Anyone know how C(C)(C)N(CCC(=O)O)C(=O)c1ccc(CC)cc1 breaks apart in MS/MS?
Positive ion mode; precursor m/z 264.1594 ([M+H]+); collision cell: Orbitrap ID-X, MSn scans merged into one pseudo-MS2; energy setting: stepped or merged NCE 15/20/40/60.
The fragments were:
72.0805	14	C4H10N+
77.0385	15	C6H5+
79.0541	35	C6H7+
95.0491	29	C6H7O+
103.0541	21	C8H7+
105.0696	14	C8H9+
123.0802	12
133.0646	100	C9H9O+
